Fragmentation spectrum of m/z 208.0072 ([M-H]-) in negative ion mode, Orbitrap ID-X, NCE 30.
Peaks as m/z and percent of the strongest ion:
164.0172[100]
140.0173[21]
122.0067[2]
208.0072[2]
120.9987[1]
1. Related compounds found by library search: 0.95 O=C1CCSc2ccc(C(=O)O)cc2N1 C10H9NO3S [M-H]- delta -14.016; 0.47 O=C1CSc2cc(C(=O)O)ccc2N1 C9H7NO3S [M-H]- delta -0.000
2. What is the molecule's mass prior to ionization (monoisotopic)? 209.0147
3. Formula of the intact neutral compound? C9H7NO3S
4. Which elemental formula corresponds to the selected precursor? C9H6NO3S-
5. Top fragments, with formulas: 164.0172 C8H6NOS-; 140.0173 C6H6NOS-
6. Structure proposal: O=C1CSc2ccc(C(=O)O)cc2N1
